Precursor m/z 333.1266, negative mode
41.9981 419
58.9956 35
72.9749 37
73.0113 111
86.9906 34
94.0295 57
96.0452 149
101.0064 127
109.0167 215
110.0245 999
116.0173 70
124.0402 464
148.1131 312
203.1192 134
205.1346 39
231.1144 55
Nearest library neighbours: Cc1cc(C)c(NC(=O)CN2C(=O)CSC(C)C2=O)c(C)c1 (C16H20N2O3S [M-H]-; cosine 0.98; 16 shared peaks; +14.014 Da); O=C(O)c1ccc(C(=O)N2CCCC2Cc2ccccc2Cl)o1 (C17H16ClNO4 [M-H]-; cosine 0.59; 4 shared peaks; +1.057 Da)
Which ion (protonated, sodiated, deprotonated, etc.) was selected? [M-H]-
Which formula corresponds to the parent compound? C17H22N2O3S
MS2 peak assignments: 203.1192 C12H15N2O-; 148.1131 C10H14N-; 124.0402 C6H6NO2-; 110.0245 C5H4NO2-; 109.0167 C5H3NO2-; 101.0064 C4H5OS-; 96.0452 C5H6NO-; 41.9981 CNO-
Annotation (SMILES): CCCCc1ccc(NC(=O)CN2C(=O)CSC(C)C2=O)cc1
Instrument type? Orbitrap ID-X
Collision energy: NCE 60%
